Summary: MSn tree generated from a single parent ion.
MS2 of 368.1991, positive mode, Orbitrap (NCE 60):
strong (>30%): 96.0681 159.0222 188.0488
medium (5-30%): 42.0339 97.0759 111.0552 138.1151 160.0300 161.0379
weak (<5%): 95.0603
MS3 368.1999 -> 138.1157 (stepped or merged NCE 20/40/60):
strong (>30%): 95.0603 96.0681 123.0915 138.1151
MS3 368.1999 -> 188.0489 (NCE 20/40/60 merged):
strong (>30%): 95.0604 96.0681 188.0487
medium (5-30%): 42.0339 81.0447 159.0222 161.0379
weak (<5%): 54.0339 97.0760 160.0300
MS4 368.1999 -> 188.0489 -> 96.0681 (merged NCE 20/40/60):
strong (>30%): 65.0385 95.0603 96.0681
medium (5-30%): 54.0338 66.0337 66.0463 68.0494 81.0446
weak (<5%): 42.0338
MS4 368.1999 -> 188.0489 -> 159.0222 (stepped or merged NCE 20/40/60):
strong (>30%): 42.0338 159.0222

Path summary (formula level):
C18H30N3O3S+ -(C10H16NO3S)-> C8H14N2+
C18H30N3O3S+ -(C12H20O)-> C6H10N3O2S+ -(CH2NO2S)-> C5H8N2+
C18H30N3O3S+ -(C12H20O)-> C6H10N3O2S+ -(CH3N)-> C5H7N2O2S+
1. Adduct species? [M+H]+
2. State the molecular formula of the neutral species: C18H29N3O3S
3. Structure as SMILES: Cc1nn(C(C)C)c(C)c1S(=O)(=O)N1CC2(CCOCC2)C1C1CC1
4. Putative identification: 1-cyclopropyl-2-{[3,5-dimethyl-1-(propan-2-yl)-1H-pyrazol-4-yl]sulfonyl}-7-oxa-2-azaspiro[3.5]nonane
